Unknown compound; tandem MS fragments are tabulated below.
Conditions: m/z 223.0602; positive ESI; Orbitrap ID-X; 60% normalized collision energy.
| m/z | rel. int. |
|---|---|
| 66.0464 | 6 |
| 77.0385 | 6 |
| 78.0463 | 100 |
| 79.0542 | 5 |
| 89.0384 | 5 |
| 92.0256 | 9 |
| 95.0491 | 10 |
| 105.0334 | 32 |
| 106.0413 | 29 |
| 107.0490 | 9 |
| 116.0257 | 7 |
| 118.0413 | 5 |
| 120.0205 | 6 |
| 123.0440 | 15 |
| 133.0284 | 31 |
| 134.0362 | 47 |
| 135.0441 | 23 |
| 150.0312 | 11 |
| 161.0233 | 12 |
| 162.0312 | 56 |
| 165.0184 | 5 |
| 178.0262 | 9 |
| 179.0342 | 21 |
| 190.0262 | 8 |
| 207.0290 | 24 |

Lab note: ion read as [M+H]+, so M = 223.0602 - 1.0073 = 222.0529 Da.
5 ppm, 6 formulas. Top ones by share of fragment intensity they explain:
C7H6F4N4 +0.3 ppm, 30%
C11H10O5 +0.5 ppm, 100%
C9H12F2O2S +1.4 ppm, 64%
C12H14S2 -3.5 ppm, 25%
C6H11ClN4O3 +4.3 ppm, 32%
Best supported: C11H10O5, mass error +0.5 ppm, RDBE 7.
Annotated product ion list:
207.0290 C10H7O5+, loss of CH4
179.0342 C9H7O4+, loss of C2H4O
178.0262 C9H6O4+, loss of C2H5O
162.0312 C9H6O3+, loss of C2H5O2
161.0233 C9H5O3+, loss of C2H6O2
150.0312 C8H6O3+, loss of C3H5O2
135.0441 C8H7O2+, loss of C3H4O3
134.0362 C8H6O2+, loss of C3H5O3
133.0284 C8H5O2+, loss of C3H6O3
Bond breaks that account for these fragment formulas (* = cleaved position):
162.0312 *c1cc2ccc(=O)oc2c(*)c1O
161.0233 *c1cc2ccc(=O)oc2c(*)c1O
So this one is Isofraxidin, C11H10O5, with SMILES COc1cc2ccc(=O)oc2c(OC)c1O.
From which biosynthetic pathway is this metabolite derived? Shikimates and Phenylpropanoids; Coumarins
